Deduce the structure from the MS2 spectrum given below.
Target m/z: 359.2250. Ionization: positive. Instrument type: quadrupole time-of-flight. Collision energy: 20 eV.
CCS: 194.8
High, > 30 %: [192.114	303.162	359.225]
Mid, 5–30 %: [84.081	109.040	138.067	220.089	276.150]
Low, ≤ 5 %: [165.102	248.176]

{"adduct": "[M+H]+", "neutral_mass": "358.2169", "precursor_ion": "C20H28FN4O+", "neutral_losses": "C4H8 (butene) to 303.162", "diagnostic_ions": "84.081 = tetrahydropyridinium (piperidine type)", "formula": "C20H27FN4O", "rdbe": "9", "groups": "amide; aniline nitrogen; benzene ring; piperidine; pyrazole; aryl fluoride", "smiles": "Cc1cc(C(=O)N2CCC(Nc3ccccc3F)CC2)nn1C(C)(C)C"}
